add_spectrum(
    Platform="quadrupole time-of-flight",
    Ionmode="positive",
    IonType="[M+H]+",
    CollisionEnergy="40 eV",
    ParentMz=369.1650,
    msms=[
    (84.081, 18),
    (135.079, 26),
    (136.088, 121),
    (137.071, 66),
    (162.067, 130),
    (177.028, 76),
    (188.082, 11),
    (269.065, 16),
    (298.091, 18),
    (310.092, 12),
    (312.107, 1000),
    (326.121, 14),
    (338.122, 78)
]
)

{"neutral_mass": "368.1572", "precursor_ion": "C16H20F3N6O+", "fragments": "338.122 C15H15F3N5O+, 312.107 C13H13F3N5O+, 177.028 C6H4F3N2O+, 162.067 C8H8N3O+", "neutral_losses": "CH5N (methylamine) to 338.122", "formula": "C16H19F3N6O", "rdbe": "9", "groups": "amide, tertiary amine, aniline nitrogen, pyridine, piperazine, pyrazole, trifluoromethyl", "name": "N-[6-(4-methylpiperazin-1-yl)pyridin-3-yl]-1-(2,2,2-trifluoroethyl)-1H-pyrazole-4-carboxamide", "smiles": "c1nn(CC(F)(F)F)cc1C(=O)Nc1ccc(N2CCN(C)CC2)nc1"}
